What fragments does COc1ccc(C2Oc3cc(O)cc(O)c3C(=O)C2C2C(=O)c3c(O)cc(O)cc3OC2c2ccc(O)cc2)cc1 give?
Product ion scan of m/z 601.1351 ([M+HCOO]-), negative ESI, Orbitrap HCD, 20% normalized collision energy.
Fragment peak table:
+++ (>30%):
125.024	211.060	555.128
++ (5-30%):
151.003	429.096
+ (<5%):
99.045	229.050	311.055
